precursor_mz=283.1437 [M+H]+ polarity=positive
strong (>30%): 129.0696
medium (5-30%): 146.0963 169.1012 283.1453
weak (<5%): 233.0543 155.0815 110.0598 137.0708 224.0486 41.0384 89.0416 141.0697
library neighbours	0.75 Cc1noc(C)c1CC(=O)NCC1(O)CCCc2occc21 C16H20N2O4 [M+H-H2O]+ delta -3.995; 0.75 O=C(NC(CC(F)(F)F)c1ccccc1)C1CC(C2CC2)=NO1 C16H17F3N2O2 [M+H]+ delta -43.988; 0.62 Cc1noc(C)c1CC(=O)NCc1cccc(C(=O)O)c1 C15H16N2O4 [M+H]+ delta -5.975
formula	C17H18N2O2
smiles	O=C(NC1C2Cc3ccccc3C21)C1CC(C2CC2)=NO1
instrument	Orbitrap ID-X
collision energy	NCE 20%
